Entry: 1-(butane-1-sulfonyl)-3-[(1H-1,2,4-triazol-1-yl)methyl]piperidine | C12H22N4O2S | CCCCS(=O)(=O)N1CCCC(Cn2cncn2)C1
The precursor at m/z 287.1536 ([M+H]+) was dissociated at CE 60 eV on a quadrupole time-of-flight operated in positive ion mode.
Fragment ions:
high (over 30%) at m/z 98.0965,82.0662,96.0816,97.0900.
mid (5 to 30%) at m/z 70.0664,79.0553,70.0414,83.0738,68.0502,122.0732,81.0699.
low (up to 5%) at m/z 94.0650,67.0429,108.0560,80.0500.
CCS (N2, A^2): 165.7
